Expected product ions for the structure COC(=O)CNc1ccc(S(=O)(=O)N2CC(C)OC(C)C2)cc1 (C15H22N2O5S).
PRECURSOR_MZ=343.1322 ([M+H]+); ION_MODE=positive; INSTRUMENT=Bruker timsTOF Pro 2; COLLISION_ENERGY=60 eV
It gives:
strong (>30%): 120.045 [C7H6NO+]
medium (5-30%): 104.050 [C7H6N+] 105.058 [C7H7N+] 92.050 [C6H6N+] 77.039 [C6H5+] 108.058 109.065
weak (<5%): 106.065 [C7H8N+] 180.066 78.035 [C5H4N+] 79.055 [C6H7+] 136.076 [C8H10NO+] 78.047 [C6H6+]
